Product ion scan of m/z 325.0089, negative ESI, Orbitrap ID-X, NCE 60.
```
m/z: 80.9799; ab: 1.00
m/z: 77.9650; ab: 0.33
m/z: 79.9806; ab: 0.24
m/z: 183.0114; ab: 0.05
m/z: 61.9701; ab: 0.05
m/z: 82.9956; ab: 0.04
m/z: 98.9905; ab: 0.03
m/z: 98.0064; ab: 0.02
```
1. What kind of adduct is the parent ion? [M+Cl]-
2. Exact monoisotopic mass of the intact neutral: 290.0395
3. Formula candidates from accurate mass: C10H14N2O4S2 (0.0 ppm), C9H14Cl2F2N2O2 (-1.9 ppm), C12H9F3O5 (-2.4 ppm), C9H10N2O9 (+3.0 ppm), C10H9ClF2N4O2 (+4.4 ppm); 28 CHNOPSFCl formulas within 5 ppm
4. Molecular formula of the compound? C10H14N2O4S2
5. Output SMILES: CC1(NC(=O)c2csc(S(N)(=O)=O)c2)CCOC1
